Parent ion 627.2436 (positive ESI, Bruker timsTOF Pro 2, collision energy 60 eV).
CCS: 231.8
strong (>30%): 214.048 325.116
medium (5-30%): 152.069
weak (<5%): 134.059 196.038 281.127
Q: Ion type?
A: [2M+Na]+
Q: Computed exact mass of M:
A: 302.1267
Q: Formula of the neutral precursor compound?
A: C16H18N2O4
Q: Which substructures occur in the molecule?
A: carboxylic acid, amide, lactam, benzene ring, pyrrolidine
Q: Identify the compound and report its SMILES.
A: O=C(O)CC1CCCN1C(=O)CN1Cc2ccccc2C1=O
